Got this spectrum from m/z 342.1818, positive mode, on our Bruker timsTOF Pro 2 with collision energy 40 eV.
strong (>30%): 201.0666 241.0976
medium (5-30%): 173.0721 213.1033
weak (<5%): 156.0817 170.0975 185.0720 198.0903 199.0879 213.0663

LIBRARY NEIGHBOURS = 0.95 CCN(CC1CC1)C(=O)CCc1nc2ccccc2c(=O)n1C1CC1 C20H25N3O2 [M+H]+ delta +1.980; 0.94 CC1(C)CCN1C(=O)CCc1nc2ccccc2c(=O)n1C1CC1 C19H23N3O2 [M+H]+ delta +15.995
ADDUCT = [M+H]+
CANDIDATE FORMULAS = C12H29ClN5O2P (-0.6 ppm), C13H29Cl2N5O (-1.2 ppm), C10H25FN7O3P (+1.4 ppm), C19H23N3O3 (+1.7 ppm), C11H27N5O5S (+3.6 ppm); 40 CHNOPSFCl formulas within 10 ppm
FORMULA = C19H23N3O3
FRAGMENTS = 241.0976 C14H13N2O2+; 213.1033 C13H13N2O+; 201.0666 C11H9N2O2+; 173.0721 C10H9N2O+
RDBE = 10
GROUPS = amide; benzene ring; morpholine; pyrimidine
SMILES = CC1COCCN1C(=O)CCc1nc2ccccc2c(=O)n1C1CC1
